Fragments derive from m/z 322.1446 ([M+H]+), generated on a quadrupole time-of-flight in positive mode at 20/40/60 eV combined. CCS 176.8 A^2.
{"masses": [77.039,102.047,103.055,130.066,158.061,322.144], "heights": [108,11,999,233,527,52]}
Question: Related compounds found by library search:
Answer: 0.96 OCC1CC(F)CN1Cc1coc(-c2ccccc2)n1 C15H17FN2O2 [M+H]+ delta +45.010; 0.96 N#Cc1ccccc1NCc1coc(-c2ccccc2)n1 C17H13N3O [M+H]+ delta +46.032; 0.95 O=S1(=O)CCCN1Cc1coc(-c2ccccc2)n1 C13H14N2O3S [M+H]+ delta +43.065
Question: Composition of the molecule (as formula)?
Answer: C20H19NO3
Question: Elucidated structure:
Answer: c1ccc(-c2nc(COc3ccc(C4CCOC4)cc3)co2)cc1
